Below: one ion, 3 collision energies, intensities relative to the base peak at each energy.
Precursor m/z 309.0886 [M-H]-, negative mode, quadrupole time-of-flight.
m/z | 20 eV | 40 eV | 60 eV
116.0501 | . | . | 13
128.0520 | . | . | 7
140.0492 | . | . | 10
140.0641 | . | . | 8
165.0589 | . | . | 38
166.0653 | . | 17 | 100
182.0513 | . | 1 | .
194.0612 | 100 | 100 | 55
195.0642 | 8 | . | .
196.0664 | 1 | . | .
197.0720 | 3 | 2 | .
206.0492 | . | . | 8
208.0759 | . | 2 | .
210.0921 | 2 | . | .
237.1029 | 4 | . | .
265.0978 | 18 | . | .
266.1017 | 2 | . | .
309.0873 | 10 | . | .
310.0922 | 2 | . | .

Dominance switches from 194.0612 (C13H8NO-) to 166.0653 (C12H8N-) across the collision energy range.
Label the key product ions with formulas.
265.0978 C16H13N2O2-, 194.0612 C13H8NO-, 166.0653 C12H8N-, 165.0589 C12H7N-
Neutral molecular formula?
C17H14N2O4
Structural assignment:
CC(NC(=O)c1cc(-c2ccco2)nc2ccccc12)C(=O)O
Any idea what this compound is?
(2R)-2-{[2-(furan-2-yl)quinolin-4-yl]formamido}propanoic acid
